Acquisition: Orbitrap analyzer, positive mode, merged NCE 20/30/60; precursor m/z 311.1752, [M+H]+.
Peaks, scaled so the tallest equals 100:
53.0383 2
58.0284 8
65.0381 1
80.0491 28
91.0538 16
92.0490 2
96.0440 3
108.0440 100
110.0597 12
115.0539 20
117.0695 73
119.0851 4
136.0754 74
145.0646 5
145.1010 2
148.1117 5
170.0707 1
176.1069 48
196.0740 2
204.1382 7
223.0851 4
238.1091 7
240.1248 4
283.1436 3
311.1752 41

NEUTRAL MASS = 310.1681
PRECURSOR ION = C19H23N2O2+
FORMULA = C19H22N2O2
RDBE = 10
SMILES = CCOc1ncccc1CN(C)C(=O)C1(c2ccccc2)CC1
NAME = N-[(2-ETHOXYPYRIDIN-3-YL)METHYL]-N-METHYL-1-PHENYLCYCLOPROPANE-1-CARBOXAMIDE
